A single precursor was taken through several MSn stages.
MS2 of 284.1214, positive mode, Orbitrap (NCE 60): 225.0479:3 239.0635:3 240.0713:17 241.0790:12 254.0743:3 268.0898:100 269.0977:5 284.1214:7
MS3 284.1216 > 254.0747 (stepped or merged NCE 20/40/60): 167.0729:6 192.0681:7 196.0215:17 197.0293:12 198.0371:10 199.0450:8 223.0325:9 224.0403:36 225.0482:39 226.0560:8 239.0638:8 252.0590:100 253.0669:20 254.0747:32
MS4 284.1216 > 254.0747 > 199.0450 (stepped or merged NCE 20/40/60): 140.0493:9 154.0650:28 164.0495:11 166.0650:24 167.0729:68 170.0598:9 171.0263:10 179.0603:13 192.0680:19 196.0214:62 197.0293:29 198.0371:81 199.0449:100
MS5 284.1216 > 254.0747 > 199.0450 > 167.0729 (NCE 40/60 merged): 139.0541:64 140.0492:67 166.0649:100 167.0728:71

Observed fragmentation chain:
C16H18N3S+ -(C2H6)-> C14H12N3S+
1. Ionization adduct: [M]+
2. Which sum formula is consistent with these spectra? C16H18N3S+
3. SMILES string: CN(C)c1ccc2nc3ccc(=[N+](C)C)cc-3sc2c1
